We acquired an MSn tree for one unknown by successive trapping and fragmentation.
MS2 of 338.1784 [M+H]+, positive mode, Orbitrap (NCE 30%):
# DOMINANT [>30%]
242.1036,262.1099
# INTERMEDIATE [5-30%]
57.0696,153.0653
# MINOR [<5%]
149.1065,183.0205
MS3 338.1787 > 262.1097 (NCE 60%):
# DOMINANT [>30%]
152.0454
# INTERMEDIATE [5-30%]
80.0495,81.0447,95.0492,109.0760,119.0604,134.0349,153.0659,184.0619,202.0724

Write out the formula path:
C16H22F2N5O+ -(C4H9F)-> C12H13FN5O+
Which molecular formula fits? C16H21F2N5O. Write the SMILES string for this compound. Cc1[nH]nc(C(F)F)c1NC(=O)c1cc(C2CC2)n(C(C)(C)C)n1.
